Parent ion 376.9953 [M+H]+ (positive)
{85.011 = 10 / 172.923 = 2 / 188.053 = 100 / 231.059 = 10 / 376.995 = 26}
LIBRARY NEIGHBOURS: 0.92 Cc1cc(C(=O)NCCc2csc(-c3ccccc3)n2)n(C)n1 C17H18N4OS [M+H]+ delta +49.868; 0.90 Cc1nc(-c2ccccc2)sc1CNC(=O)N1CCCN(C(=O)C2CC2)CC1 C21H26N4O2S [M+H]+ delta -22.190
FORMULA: C16H13BrN2O2S
FRAGMENTS: 231.059 C12H11N2OS+, 188.053 C11H10NS+
GROUPS: amide; benzene ring; furan; thiazole; aryl bromide
SMILES: O=C(NCCc1csc(-c2ccccc2)n1)c1ccc(Br)o1
INSTRUMENT: Orbitrap ID-X
COLLISION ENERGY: 30% (normalized)
